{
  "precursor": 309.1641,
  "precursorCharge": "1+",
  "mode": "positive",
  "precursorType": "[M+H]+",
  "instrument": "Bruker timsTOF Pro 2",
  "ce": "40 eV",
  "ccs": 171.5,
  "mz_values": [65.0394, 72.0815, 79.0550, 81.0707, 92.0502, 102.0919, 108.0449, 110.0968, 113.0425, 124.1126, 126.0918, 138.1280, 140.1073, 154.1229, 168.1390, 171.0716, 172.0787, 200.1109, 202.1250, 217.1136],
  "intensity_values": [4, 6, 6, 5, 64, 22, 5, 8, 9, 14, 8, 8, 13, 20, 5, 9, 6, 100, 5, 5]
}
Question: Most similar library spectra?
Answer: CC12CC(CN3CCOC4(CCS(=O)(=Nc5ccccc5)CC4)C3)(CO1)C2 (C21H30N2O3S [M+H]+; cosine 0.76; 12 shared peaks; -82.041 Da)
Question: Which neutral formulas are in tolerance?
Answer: C11H19F3N6O (-1.4 ppm), C15H29ClO2S (-2.8 ppm), C16H24N2O2S (+3.2 ppm), C18H25ClO2 (+8.2 ppm), C21H24S (-9.9 ppm); 27 CHNOPSFCl formulas within 10 ppm
Question: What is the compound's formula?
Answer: C16H24N2O2S
Question: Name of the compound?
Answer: 4-ethyl-9-(phenylimino)-1-oxa-9lambda6-thia-4-azaspiro[5.5]undecan-9-one
Question: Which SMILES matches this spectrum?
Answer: CCN1CCOC2(CCS(=O)(=Nc3ccccc3)CC2)C1
